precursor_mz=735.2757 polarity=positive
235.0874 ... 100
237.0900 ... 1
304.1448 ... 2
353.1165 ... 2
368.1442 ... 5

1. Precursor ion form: [2M+H]+
2. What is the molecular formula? C20H21N3O2S
3. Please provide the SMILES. Cc1nc2cc(C(=O)NCC3(S(C)=O)CC3)ccc2n1-c1ccccc1
4. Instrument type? Bruker timsTOF Pro 2
5. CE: 60 eV
6. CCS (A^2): 256.6
